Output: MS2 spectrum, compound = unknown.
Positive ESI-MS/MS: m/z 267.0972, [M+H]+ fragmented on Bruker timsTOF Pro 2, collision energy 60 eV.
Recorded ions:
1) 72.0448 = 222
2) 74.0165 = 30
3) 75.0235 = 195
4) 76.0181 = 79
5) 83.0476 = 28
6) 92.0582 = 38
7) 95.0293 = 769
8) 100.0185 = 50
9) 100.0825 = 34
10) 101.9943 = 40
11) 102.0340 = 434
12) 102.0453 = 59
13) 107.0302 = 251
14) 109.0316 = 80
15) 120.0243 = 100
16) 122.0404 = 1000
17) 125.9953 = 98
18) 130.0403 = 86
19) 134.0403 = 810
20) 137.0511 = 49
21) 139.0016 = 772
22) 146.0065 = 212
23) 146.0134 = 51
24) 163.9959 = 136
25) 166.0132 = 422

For [M+H]+ the neutral molecule weighs 267.0972 - 1.0073 = 266.0899.
26 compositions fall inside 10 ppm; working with C13H15FN2OS (+3.8 ppm; RDBE 7).
Working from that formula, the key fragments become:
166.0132 C8H5FNS+, loss of C5H11NO
139.0016 C7H4FS+, loss of C6H12N2O
122.0404 C7H5FN+, loss of C6H11NOS
102.0340 C7H4N+, loss of C6H12FNOS
95.0293 C6H4F+, loss of C7H12N2OS
Rough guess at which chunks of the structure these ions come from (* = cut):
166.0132 *CSc1ccc(C#N)cc1F
139.0016 *CSc1ccc(*)cc1F
122.0404 *c1ccc(C#N)cc1F
102.0340 *c1ccc(C#N)cc1*
Answer: C13H15FN2OS, CC(C)CNC(=O)CSc1ccc(C#N)cc1F
